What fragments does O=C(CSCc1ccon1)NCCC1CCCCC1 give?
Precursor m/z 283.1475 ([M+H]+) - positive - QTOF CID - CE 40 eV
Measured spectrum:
73.011/0.04 [C3H5S+] 82.029/0.05 [C4H4NO+] 99.014/0.14 [C4H5NS+] 100.022/0.13 [C4H6NS+] 101.006/0.10 [C4H5OS+] 111.117/0.04 [C8H15+] 128.017/1.00 [C5H6NOS+] 128.144/0.06 [C8H18N+]
